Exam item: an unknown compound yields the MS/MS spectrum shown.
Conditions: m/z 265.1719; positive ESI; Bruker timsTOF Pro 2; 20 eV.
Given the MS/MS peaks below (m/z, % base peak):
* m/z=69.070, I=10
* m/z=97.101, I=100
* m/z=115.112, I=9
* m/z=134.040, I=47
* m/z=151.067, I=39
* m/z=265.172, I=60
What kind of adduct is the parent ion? [M+H]+
Give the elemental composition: C15H21FN2O
Inferred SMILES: CC(C)(C)C(CCO)NCc1ccc(F)c(C#N)c1
